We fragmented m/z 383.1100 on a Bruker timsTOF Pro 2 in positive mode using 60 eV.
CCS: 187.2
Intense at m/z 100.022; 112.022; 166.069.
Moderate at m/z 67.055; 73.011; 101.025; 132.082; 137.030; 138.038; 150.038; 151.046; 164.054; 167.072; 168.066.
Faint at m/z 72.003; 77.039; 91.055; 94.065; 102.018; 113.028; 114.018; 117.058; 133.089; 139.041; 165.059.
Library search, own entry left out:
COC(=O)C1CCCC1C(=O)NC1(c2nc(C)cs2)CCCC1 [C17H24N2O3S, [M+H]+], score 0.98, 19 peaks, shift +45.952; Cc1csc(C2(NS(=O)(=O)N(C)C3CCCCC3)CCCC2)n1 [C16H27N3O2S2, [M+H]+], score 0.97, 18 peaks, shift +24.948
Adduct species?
[M+H]+
Formulas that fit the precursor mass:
C17H22N2O4S2 (+1.6 ppm), C16H18N2O9 (+3.9 ppm), C12H15ClF4N8 (-4.5 ppm), C12H20F2N6O2S2 (-7.8 ppm); 166 CHNOPSFCl formulas within 10 ppm
Which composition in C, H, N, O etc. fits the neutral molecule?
C17H22N2O4S2
Identify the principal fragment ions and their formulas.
166.069 C9H12NS+, 164.054 C9H10NS+, 151.046 C8H9NS+, 138.038 C7H8NS+, 137.030 C7H7NS+, 112.022 C5H6NS+, 100.022 C4H6NS+, 67.055 C5H7+
What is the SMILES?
COc1ccc(S(=O)(=O)NC2(c3nc(C)cs3)CCCC2)cc1OC
